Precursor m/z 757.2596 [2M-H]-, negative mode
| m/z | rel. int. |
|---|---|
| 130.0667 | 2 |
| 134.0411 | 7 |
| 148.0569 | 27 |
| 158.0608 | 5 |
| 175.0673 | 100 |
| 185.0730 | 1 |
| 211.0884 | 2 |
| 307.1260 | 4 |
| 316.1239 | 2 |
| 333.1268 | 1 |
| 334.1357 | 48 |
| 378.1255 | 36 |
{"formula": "C21H18FN3O3", "fragments": "378.1255 C21H17FN3O3-; 334.1357 C20H17FN3O-; 175.0673 C10H8FN2-; 158.0608 C10H8NO-", "smiles": "Cc1cc(F)ccc1-n1ccc(C(=O)N2Cc3ccccc3CC2C(=O)O)n1", "instrument": "Bruker timsTOF Pro 2", "collision_energy": "60 eV", "ccs": "260.2"}
